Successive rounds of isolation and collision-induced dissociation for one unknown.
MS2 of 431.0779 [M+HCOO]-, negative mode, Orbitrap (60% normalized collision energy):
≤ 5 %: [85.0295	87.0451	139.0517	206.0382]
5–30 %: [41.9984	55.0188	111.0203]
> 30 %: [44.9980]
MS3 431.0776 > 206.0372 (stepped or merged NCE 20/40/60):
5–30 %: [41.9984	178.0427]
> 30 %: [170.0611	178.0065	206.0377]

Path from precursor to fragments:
C18H21Cl2N2O6- -(C7H12ClNO5)-> C11H9ClNO-
formula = C17H20Cl2N2O4
smiles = COC(=O)C(C)CNC(=O)C1CCCN1C(=O)c1cc(Cl)cc(Cl)c1
name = methyl 3-{[1-(3,5-dichlorobenzoyl)pyrrolidin-2-yl]formamido}-2-methylpropanoate
